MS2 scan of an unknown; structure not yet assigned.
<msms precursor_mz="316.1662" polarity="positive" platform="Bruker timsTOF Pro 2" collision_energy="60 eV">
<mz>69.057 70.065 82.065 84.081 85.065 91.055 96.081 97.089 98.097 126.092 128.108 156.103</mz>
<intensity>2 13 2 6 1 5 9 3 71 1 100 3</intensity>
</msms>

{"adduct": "[M+H]+", "formula": "C17H21N3O3", "smiles": "COC(=O)C1CCCCN1Cc1nc(Cc2ccccc2)no1"}
